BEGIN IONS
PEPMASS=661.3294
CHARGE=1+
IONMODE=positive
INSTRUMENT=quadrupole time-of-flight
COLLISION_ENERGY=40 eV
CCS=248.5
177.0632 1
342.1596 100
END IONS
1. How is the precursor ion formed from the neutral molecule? [2M+Na]+
2. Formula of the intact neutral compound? C17H22FN3O2
3. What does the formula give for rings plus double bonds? 8
4. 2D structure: O=C(NC1CC(c2cccc(F)c2)C1)NC1C(=O)NCCC1C
